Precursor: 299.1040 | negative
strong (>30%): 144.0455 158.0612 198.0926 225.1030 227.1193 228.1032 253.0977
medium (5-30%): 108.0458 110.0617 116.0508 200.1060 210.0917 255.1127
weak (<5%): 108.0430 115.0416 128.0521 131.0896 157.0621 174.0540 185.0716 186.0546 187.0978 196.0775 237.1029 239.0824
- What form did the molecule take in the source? [M-H]-
- what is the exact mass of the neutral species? 300.1110
- Possible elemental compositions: C8H18ClFN6O3 (-0.1 ppm), C16H16N2O4 (+0.9 ppm), C14H18F2N2OS (+1.6 ppm), C10H17N6O3P (+4.3 ppm), C14H21FN2S2 (-5.8 ppm); 43 CHNOPSFCl formulas within 10 ppm
- Provide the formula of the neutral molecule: C16H16N2O4
- Fragment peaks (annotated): 225.1030 C14H13N2O-, 158.0612 C10H8NO-, 144.0455 C9H6NO-
- What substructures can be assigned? carboxylic acid; amide; benzene ring; piperidine
- Identified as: 1-[3-(1,3-oxazol-5-yl)benzoyl]piperidine-2-carboxylic acid
- Resolved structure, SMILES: O=C(O)C1CCCCN1C(=O)c1cccc(-c2cnco2)c1
- Which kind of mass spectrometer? Bruker timsTOF Pro 2
- Collision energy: 40 eV
- Collision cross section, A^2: 171.9
